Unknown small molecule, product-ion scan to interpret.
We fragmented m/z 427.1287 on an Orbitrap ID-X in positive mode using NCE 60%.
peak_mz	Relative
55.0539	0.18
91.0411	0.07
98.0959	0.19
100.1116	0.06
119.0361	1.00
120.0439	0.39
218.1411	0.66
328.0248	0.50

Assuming [M+H]+, subtracting the adduct gives 427.1287 - 1.0073 = 426.1214 Da for the neutral.
Accurate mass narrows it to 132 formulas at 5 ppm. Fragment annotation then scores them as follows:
C17H19F5N2O5 0.0 ppm, 84%
C25H18N2O5 -0.3 ppm, 84%
C15H16F2N8O5 +0.6 ppm, 84%
C20H21F3N2O3S -2.5 ppm, 100%
Fragment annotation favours C20H21F3N2O3S, with a -2.5 ppm error and RDBE of 10.
With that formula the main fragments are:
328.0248 C14H9F3NO3S+, loss of C6H13N
218.1411 C13H18N2O+, loss of C7H4F3O2S
120.0439 C7H6NO+, loss of C13H16F3NO2S
119.0361 C7H5NO+, loss of C13H17F3NO2S
98.0959 C6H12N+, loss of C14H10F3NO3S
Solution: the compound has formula C20H21F3N2O3S and SMILES C(F)(F)(F)c1cccc(S(=O)(=O)Nc2ccc(C(=O)N3CCCCCC3)cc2)c1.
